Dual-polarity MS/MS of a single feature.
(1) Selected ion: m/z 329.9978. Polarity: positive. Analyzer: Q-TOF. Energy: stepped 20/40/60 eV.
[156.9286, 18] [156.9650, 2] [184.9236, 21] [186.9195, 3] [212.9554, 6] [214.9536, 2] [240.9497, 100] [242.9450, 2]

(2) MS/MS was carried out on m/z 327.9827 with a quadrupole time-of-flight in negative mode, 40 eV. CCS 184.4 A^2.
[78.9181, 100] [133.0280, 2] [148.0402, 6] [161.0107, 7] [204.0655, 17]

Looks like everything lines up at 328.9905 from 329.9978 as [M+H]+; 328.9900 from 327.9827 as [M-H]- neutral.
formula	C12H12BrNO5
fragments	from the [M-H]- precursor, 204.0655 C11H10NO3-; 148.0402 C8H6NO2-; 78.9181 Br-
smiles	CC(NC(=O)c1cc(Br)c2c(c1)OCCO2)C(=O)O
name	2-[(8-bromo-2,3-dihydro-1,4-benzodioxin-6-yl)formamido]propanoic acid
